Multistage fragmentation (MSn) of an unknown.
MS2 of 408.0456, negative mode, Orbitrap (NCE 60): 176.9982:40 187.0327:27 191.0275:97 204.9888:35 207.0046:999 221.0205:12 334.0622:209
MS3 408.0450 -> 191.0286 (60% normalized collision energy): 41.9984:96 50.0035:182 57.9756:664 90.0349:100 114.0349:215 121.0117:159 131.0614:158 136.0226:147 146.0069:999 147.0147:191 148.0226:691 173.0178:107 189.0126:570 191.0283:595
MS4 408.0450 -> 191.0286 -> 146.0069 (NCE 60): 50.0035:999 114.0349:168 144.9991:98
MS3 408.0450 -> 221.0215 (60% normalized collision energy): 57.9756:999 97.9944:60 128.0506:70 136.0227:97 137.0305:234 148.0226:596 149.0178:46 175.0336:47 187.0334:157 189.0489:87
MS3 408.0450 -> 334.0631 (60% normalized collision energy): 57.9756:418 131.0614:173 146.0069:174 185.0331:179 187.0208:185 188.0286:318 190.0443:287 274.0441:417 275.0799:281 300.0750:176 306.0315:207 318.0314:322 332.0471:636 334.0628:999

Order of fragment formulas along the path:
C18H13F3N3OS2- -(C8H4F3NO)-> C10H9N2S2-
How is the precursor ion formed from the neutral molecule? [M-H]-
What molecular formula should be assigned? C18H14F3N3OS2
Molecule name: 2-(6,7-dihydro-5H-cyclopenta[4,5]thieno[2,3-d]pyrimidin-4-ylsulfanyl)-N-[3-(trifluoromethyl)phenyl]acetamide
Putative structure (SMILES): N(C(=O)CSc1ncnc2sc3c(c12)CCC3)c1cccc(C(F)(F)F)c1
